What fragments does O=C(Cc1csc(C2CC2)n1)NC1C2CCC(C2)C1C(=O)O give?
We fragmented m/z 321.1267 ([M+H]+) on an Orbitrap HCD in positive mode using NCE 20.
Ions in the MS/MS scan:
+ 0-5% at m/z 138.038 [C7H8NS+], 139.075 [C8H11O2+].
++ 5-30% at m/z 166.032 [C8H8NOS+], 184.043.
+++ 30-100% at m/z 121.065 [C8H9O+], 165.048 [C8H9N2S+], 303.116 [C16H19N2O2S+], 321.127 [C16H21N2O3S+].
